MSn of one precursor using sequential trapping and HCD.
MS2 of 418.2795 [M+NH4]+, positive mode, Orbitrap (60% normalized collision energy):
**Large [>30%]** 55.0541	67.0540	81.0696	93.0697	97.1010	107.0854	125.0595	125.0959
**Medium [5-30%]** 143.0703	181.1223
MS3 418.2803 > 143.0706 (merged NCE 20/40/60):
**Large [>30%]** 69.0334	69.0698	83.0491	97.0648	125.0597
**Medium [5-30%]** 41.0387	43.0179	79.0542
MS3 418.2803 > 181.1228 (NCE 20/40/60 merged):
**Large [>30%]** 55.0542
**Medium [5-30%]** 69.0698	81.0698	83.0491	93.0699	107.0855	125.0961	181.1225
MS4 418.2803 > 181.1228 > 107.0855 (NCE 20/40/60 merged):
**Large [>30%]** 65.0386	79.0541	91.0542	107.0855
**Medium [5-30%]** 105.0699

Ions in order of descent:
C21H40NO7+ -(C14H29NO4)-> C7H11O3+
C21H40NO7+ -(C10H23NO5)-> C11H17O2+ -(C3H6O2)-> C8H11+
Question: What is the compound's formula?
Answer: C21H36O7
Question: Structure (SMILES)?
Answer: O(C(=O)C(C)C1CCC(CC(O)CC)O1)C(C)CC1CCC(C(C)C(=O)O)O1
Question: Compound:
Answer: Bonactin
Question: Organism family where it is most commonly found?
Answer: Streptomycetaceae
